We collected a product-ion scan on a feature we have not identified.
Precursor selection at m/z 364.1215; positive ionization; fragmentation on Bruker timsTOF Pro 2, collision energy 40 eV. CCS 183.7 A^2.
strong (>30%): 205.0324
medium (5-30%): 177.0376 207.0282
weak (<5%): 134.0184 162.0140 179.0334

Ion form [M+H]+; neutral M computed as 364.1215 - 1.0073 = 363.1142.
formula_candidates=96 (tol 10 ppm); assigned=C18H21NO5S; error=+0.5 ppm; rdbe=9
Consistent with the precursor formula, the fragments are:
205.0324 C11H9O2S+, loss of C7H13NO3
177.0376 C10H9OS+, loss of C8H13NO4
162.0140 C9H6OS+, loss of C9H16NO4
134.0184 C8H6S+, loss of C10H16NO5
Which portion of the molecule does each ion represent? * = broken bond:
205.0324 *C(=O)c1sc2ccc(OC)cc2c1C
177.0376 *c1sc2ccc(OC)cc2c1C
Match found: C18H21NO5S / COc1ccc2sc(C(=O)N(CC(=O)O)C3CCOCC3)c(C)c2c1
